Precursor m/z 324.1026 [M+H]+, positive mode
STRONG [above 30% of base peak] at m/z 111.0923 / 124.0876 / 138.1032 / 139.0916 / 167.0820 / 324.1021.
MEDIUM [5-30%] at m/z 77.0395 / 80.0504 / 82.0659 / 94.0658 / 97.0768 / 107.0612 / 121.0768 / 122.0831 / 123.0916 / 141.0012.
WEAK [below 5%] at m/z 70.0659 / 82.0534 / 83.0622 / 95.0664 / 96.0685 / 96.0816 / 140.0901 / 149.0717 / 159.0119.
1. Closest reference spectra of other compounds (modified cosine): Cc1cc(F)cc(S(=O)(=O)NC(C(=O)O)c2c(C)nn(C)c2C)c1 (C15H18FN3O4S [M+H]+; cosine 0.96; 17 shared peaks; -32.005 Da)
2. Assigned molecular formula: C14H17N3O4S
3. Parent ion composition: C14H18N3O4S+
4. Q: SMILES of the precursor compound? Cc1nn(C)c(C)c1C(NS(=O)(=O)c1ccccc1)C(=O)O
5. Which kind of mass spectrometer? Bruker timsTOF Pro 2
6. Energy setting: 20/40/60 eV combined
7. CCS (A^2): 173.3
